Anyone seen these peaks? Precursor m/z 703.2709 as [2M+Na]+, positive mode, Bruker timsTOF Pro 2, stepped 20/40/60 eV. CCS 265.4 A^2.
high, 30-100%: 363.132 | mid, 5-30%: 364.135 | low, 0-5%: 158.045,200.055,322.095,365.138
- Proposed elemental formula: C19H20N2O4
- Looking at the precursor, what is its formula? C38H40N4NaO8+
- Product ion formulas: 363.132 C19H20N2NaO4+
- Report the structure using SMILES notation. C=CCc1ccc(OCC(=O)Nc2cccc(C(N)=O)c2)c(OC)c1
